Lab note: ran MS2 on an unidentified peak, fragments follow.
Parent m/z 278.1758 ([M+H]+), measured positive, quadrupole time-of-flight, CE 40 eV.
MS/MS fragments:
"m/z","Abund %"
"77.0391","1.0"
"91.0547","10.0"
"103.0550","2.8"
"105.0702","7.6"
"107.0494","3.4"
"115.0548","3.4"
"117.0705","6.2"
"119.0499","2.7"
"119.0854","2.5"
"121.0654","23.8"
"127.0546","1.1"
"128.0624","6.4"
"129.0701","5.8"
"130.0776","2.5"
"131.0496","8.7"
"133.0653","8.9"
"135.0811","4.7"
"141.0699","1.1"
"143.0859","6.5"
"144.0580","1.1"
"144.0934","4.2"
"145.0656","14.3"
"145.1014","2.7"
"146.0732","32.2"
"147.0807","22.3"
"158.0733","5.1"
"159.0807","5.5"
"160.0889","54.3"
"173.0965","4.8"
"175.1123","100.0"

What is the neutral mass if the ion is [M+H]+? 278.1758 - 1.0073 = 277.1685 Da.
Note: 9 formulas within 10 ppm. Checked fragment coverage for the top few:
C16H23NO3 +2.6 ppm, 99%
C11H24ClN5O +5.7 ppm, 56%
C14H20FN5 -6.3 ppm, 18%
C10H24N5O2P +6.4 ppm, 64%
C9H20FN7O2 +8.2 ppm, 76%
Note: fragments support C16H23NO3 best. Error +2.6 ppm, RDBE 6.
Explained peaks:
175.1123 C12H15O+, loss of C4H9NO2
160.0889 C11H12O+, loss of C5H12NO2
147.0807 C10H11O+, loss of C6H13NO2
146.0732 C10H10O+, loss of C6H14NO2
145.0656 C10H9O+, loss of C6H15NO2
133.0653 C9H9O+, loss of C7H15NO2
131.0496 C9H7O+, loss of C7H17NO2
121.0654 C8H9O+, loss of C8H15NO2
91.0547 C7H7+, loss of C9H17NO3; benzyl/tropylium
Fragment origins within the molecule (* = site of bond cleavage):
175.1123 *CC1CCCc2cc(OC)ccc21
160.0889 *C1CCCc2cc(OC)ccc21
146.0732 *Oc1ccc2c(c1)CCCC2*
145.0656 *Oc1ccc2c(c1)CCCC2*
Structure: COc1ccc2c(c1)CCCC2CNC(=O)C(C)OC (C16H23NO3).
